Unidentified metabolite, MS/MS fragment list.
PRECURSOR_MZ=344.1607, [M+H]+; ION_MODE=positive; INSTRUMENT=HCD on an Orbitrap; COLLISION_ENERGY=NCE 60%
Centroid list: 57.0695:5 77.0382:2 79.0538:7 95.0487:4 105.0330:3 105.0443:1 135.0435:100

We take [M+H]+, so the intact neutral weighs 344.1607 - 1.0073 = 343.1534 Da.
25 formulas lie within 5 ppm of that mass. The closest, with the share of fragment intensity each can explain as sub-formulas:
C18H21N3O4 +0.6 ppm, 100%
C11H21N9O2S -1.4 ppm, 100%
C15H22FN3O5 -2.7 ppm, 100%
C13H22ClN7O2 +3.1 ppm, 100%
C12H22N7O3P +3.6 ppm, 100%
Tie-break: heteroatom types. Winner C18H21N3O4 (+0.6 ppm, RDBE 10); runner-up C11H21N9O2S needs more element kinds.
Formulas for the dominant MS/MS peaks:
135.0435 C8H7O2+, loss of C10H15N3O2; methylenedioxybenzyl or methoxybenzoyl
105.0330 C7H5O+, loss of C11H17N3O3
95.0487 C6H7O+, loss of C12H15N3O3
79.0538 C6H7+, loss of C12H15N3O4
57.0695 C4H9+, loss of C14H13N3O4; butyl cation
The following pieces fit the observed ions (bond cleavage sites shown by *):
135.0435 *Cc1ccc2c(c1)OCO2
57.0695 *C(C)(C)C
The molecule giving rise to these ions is CC(C)(C)c1noc(C2CC(=O)N(Cc3ccc4c(c3)OCO4)C2)n1 (C18H21N3O4).
